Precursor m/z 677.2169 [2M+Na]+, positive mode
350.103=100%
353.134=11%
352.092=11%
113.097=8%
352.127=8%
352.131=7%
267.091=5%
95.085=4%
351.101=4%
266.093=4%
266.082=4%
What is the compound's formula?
C15H21NO5S
Functional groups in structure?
alcohol, sulfonamide, benzene ring
Can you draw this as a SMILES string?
C1C(CO)CCCC1NS(=O)(=O)c1cccc2c1OCCO2
Name:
N-[3-(hydroxymethyl)cyclohexyl]-2,3-dihydro-1,4-benzodioxine-5-sulfonamide
Instrument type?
Bruker timsTOF Pro 2
Collision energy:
60 eV
CCS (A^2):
256.4
